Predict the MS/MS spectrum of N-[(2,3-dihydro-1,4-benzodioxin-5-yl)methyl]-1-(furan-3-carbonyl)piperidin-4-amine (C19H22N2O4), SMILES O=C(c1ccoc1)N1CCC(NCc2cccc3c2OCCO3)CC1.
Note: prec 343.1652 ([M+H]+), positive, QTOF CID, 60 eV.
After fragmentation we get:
77.039 (80.5) C6H5+
91.055 (31.3) C7H7+
93.070 (18.0) C7H9+
103.055 (28.9) C8H7+
105.034 (45.4) C7H5O+
121.065 (15.0) C8H9O+
123.045 (9.6) C7H7O2+
149.060 (100.0) C9H9O2+
Collision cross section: 179.3
